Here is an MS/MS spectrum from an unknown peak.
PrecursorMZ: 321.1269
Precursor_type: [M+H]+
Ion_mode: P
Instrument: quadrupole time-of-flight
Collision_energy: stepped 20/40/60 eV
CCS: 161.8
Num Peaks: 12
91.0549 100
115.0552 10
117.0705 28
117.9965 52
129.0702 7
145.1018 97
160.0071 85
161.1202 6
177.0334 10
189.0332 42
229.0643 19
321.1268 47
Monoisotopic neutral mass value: 320.1195
Formula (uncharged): C16H20N2O3S
RDBE: 8
Groups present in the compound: sulfonamide, benzene ring, pyrrolidine
Resolved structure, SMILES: Cc1noc(C)c1S(=O)(=O)N1CCCC1Cc1ccccc1
